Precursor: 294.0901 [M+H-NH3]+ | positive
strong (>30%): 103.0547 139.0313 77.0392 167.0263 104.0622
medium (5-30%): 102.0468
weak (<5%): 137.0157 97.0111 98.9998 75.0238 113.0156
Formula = C15H19ClN2O3
Groups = amide, benzene ring, morpholine, aryl chloride
Smiles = C(N)(=O)C1C(C)OCCN1C(=O)c1cc(C)c(C)cc1Cl
Instrument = Bruker timsTOF Pro 2
Collision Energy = 60 eV
Ccs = 161.5
